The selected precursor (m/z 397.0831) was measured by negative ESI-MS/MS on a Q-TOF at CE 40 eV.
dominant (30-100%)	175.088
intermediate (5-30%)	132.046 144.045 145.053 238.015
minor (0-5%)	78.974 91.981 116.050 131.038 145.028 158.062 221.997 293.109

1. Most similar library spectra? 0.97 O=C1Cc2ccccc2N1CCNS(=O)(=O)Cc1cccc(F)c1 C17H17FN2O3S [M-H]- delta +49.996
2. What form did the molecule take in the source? [M-H]-
3. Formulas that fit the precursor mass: C20H18ClF3O3 (+1.8 ppm), C18H17F3N2O3S (-2.1 ppm), C9H16F5N6O4P (+3.3 ppm); 218 CHNOPSFCl formulas within 10 ppm
4. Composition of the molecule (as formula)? C18H17F3N2O3S
5. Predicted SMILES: O=C1Cc2ccccc2N1CCNS(=O)(=O)Cc1ccccc1C(F)(F)F
6. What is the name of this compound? N-[2-(2-oxo-2,3-dihydro-1H-indol-1-yl)ethyl]-1-[2-(trifluoromethyl)phenyl]methanesulfonamide
